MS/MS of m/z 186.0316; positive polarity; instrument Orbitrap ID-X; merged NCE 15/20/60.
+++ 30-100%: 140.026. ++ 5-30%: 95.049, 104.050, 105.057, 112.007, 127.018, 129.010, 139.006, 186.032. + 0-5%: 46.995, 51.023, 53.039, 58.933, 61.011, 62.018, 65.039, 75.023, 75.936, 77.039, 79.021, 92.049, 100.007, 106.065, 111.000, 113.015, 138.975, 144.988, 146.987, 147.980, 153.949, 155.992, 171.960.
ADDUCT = [M+H]+
NEUTRAL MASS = 185.0244
CANDIDATE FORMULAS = C8H8ClNO2 (-0.2 ppm), C6H4FN3O3 (+3.5 ppm), C3H9Cl2N5 (+4.4 ppm), C4H6F3N3S (+4.7 ppm); 5 CHNOPSFCl formulas within 5 ppm
FORMULA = C8H8ClNO2
SMILES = O=C(O)CNc1ccc(Cl)cc1
